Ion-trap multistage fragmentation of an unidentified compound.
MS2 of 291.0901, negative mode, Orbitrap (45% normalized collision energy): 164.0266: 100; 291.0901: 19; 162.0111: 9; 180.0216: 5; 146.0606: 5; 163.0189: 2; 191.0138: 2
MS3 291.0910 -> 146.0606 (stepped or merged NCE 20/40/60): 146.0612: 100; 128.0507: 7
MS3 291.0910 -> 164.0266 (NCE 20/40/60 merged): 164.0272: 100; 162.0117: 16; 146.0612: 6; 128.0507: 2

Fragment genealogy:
C15H16ClN2O2- -(C6H9NO2)-> C9H7ClN-
{"adduct": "[M-H]-", "formula": "C15H17ClN2O2", "smiles": "O=C(Cc1c[nH]c2cc(Cl)ccc12)NCC1CCOC1"}
